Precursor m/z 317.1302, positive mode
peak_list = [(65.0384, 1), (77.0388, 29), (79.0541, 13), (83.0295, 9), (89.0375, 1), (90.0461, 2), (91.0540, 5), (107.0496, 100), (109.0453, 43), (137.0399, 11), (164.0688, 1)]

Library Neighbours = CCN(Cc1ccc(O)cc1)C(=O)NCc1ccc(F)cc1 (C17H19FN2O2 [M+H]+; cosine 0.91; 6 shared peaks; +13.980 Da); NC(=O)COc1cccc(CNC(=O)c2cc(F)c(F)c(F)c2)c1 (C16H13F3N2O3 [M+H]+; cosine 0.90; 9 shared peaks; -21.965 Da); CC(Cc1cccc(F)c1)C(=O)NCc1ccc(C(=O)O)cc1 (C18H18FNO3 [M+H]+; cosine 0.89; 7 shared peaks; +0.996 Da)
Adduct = [M+H]+
Neutral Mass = 316.1223
Formula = C17H17FN2O3
Smiles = Cc1cc(C(=O)NCc2cccc(OCC(N)=O)c2)ccc1F
Instrument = Bruker timsTOF Pro 2
Collision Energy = 60 eV
Ccs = 168.2
